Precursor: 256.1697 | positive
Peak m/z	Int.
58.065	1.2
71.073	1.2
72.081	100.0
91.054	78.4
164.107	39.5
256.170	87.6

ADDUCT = [M]+
FORMULA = C17H22NO+
FRAGMENTS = 164.107 C10H14NO+; 91.054 C7H7+; 72.081 C4H10N+
NEUTRAL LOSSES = C7H8 (toluene) to 164.107
DIAGNOSTIC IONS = 91.054 = benzyl/tropylium
CLASS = Benzene and substituted derivatives / Phenylmethylamines
NAME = Bephenium
SMILES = C[N+](C)(CCOc1ccccc1)Cc1ccccc1
INSTRUMENT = Orbitrap ID-X
COLLISION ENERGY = 20% (normalized)
